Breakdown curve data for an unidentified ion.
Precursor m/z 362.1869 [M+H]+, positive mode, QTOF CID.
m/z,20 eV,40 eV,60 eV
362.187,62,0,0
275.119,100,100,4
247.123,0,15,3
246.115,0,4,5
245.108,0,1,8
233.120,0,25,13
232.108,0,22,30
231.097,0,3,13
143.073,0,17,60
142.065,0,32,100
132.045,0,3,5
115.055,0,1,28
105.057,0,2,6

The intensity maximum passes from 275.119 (C18H15N2O+) at low energy to 142.065 (C10H8N+) at high energy.
Question: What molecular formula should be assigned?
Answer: C22H23N3O2
Question: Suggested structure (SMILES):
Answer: c1(CNc2cc(C(=O)N3CCOCC3)ccc2C)cnc2ccccc2c1
